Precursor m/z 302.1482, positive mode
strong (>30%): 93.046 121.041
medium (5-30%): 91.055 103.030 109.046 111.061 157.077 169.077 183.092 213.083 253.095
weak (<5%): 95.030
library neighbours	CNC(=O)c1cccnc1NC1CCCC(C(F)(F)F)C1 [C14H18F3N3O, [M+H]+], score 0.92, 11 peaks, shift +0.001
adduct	[M+H]+
formula	C14H18F3N3O
fragments	253.095 C13H12F3N2+, 121.041 C6H5N2O+, 103.030 C6H3N2+
smiles	CNC(=O)c1cccnc1NC1CCC(C(F)(F)F)CC1
instrument	Bruker timsTOF Pro 2
collision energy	60 eV
ccs	167.4
